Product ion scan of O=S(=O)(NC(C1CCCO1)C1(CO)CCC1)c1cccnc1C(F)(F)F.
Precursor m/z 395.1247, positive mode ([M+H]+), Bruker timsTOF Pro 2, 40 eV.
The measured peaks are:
71.052 12
79.054 6 C6H7+
95.047 10 C6H7O+
98.061 4 C5H8NO+
103.030 28
105.071 5
106.075 5
107.087 8
109.064 9 C7H9O+
123.038 6
138.092 8 C8H12NO+
147.034 5
151.112 5 C10H15O+
155.096 5
186.998 100 C6H4FN2O2S+
227.010 26 C6H6F3N2O2S+
